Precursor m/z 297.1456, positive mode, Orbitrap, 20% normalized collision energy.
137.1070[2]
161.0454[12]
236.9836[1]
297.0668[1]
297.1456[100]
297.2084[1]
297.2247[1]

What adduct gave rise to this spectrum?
[M+H]+
Candidate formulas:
C15H16N6O (-0.8 ppm), C14H26ClFOS (+2.1 ppm), C10H16F4N6 (+3.6 ppm), C12H17FN6O2 (-4.7 ppm); 16 CHNOPSFCl formulas within 5 ppm
Provide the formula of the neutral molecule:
C15H16N6O
Which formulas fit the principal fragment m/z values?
161.0454 C7H5N4O+
functional_groups:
amide, pyridine, pyrazole
Enter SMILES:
Cn1nc2c(c1C(=O)Nc1ccc3ncnn3c1)CCCC2
